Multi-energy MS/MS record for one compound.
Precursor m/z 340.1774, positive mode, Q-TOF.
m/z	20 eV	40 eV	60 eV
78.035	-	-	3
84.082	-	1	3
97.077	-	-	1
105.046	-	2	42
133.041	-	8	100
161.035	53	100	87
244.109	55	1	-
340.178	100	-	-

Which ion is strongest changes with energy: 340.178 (C18H22N5O2+) at the low end, 133.041 (C7H5N2O+) at the high end.
Determine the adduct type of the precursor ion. [M+H]+. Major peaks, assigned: 244.109 C13H14N3O2+; 161.035 C8H5N2O2+; 133.041 C7H5N2O+; 105.046 C6H5N2+. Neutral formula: C18H21N5O2. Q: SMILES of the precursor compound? CCc1nccn1C1CCCN(C(=O)c2ccc3[nH]c(=O)[nH]c3c2)C1.
